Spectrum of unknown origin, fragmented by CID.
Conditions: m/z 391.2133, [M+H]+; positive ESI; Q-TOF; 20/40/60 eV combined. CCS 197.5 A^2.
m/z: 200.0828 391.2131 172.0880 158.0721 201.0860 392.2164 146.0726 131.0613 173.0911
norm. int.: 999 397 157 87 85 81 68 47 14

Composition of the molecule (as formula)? C23H26N4O2. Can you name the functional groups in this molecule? amide; alcohol; benzene ring; piperidine. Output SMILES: c1nnc(CCC(=O)N2CCC(c3ccccc3)C(CO)C2)n1-c1ccccc1.
